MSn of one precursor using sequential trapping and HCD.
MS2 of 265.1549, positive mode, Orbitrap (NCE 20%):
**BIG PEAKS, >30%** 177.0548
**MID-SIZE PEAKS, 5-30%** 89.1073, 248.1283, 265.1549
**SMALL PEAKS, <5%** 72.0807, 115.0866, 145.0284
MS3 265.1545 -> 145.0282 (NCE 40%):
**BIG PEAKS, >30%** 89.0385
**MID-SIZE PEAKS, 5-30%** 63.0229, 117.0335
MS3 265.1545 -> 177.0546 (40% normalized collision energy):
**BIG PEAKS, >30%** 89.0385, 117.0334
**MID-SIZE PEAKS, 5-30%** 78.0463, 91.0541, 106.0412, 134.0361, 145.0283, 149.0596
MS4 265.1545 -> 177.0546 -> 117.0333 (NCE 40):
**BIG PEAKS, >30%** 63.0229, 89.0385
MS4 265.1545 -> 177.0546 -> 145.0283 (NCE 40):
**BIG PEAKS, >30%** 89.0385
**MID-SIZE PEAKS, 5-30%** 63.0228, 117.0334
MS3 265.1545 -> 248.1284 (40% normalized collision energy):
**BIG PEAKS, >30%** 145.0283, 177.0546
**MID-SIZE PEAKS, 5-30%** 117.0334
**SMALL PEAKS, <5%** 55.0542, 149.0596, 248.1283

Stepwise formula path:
C14H21N2O3+ -(C5H16N2O)-> C9H5O2+
C14H21N2O3+ -(C4H12N2)-> C10H9O3+ -(C2H4O2)-> C8H5O+
C14H21N2O3+ -(C4H12N2)-> C10H9O3+ -(CH4O)-> C9H5O2+
C14H21N2O3+ -(H3N)-> C14H18NO3+
Which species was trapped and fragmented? [M+H]+
Predicted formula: C14H20N2O3
What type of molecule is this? Cinnamic acids and derivatives
Enter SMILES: C(N)CCCNC(=O)C=Cc1ccc(O)c(OC)c1
Title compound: Feruloylputrescine
